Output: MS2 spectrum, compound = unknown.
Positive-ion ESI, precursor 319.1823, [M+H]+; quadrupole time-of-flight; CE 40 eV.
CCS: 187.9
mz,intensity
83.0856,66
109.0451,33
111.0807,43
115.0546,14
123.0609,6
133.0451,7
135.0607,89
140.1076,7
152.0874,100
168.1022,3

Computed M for [M+H]+: 319.1823 - 1.0073 = 318.1750
10 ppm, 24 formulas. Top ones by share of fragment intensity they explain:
C11H23FN8S -0.1 ppm, 80%
C18H23FN2O2 +2.1 ppm, 100%
C11H20F2N8O +6.9 ppm, 93%
C13H21F3N6 -9.3 ppm, 80%
C16H22F4N2 +9.8 ppm, 80%
Fragments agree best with C18H23FN2O2, which has 8 rings plus double bonds and a +2.1 ppm error.
Can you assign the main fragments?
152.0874 C9H11FN+, loss of C9H13NO2
140.1076 C8H14NO+, loss of C10H10FNO
135.0607 C9H8F+, loss of C9H16N2O2
115.0546 C9H7+, loss of C9H17FN2O2
111.0807 C7H11O+, loss of C11H13FN2O
109.0451 C7H6F+, loss of C11H18N2O2; fluorobenzyl
83.0856 C6H11+, loss of C12H13FN2O2
Hence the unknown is O=C(CC1CCCC1)NCC(=O)NC1CC1c1ccc(F)cc1, corresponding to C18H23FN2O2.
Closely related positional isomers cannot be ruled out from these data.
